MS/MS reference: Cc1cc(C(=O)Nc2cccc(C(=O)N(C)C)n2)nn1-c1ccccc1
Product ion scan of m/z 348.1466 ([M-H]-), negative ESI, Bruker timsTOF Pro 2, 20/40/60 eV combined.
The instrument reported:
strong (>30%): 116.0508 348.1467
medium (5-30%): 157.0776 190.0628
weak (<5%): 188.0838
CCS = 189.8
